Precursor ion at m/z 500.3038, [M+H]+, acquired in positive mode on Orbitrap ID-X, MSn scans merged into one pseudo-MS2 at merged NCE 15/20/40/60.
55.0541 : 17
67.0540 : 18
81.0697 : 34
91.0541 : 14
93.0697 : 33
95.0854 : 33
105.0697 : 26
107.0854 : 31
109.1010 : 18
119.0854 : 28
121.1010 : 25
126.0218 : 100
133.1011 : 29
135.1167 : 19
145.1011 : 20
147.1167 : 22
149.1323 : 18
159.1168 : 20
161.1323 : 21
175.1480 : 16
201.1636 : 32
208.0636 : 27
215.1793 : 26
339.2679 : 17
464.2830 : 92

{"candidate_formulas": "C26H45NO6S (-0.5 ppm), C25H40F3N5S (+1.7 ppm), C25H43FN3O4P (-2.0 ppm), C27H46FNO2S2 (+2.3 ppm), C22H39ClFN9O (+3.0 ppm); 52 CHNOPSFCl formulas within 5 ppm", "formula": "C26H45NO6S", "class": "Steroids and steroid derivatives / Bile acids, alcohols and derivatives", "smiles": "CC(CCC(=O)NCCS(=O)(=O)O)C1CCC2C3C(O)CC4CC(O)CCC4(C)C3CCC12C", "main_genus": "Homo"}
